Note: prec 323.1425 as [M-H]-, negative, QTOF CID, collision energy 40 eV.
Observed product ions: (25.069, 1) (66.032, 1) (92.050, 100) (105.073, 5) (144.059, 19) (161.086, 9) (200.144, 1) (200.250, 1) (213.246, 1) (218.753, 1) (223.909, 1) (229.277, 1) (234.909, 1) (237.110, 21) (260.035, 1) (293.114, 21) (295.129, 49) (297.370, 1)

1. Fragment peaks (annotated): 161.086 C10H11NO-; 144.059 C10H8O-; 105.073 C8H9-; 92.050 C6H6N-
2. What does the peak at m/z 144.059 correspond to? C10H8O-
3. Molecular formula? C19H20N2O3
4. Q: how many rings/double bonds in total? 11
5. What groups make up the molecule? carboxylic acid; amide; benzene ring; pyridine
6. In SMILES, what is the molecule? C1(C(=O)O)CC1C(=O)N(Cc1cccc(C)c1)Cc1ccccn1
7. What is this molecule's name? rac-(1R,2R)-2-{[(3-methylphenyl)methyl][(pyridin-2-yl)methyl]carbamoyl}cyclopropane-1-carboxylic acid
